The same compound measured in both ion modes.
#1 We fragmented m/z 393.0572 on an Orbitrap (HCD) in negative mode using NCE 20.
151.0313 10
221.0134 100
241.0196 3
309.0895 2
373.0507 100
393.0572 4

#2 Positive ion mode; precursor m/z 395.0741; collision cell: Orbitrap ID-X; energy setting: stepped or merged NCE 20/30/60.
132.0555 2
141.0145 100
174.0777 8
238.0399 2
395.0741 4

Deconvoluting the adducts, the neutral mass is 394.0645 from 393.0572 as [M-H]-; 394.0668 from 395.0741 as [M+H]+.
Formula: C15H12F2N6O3S
Fragments: from the [M+H]+ precursor, 174.0777 C8H8N5+, 141.0145 C7H3F2O+
Class: Benzenoids > Benzene and substituted derivatives > Benzenesulfonamides
Smiles: Nc1nc(Nc2ccc(S(N)(=O)=O)cc2)nn1C(=O)c1c(F)cccc1F
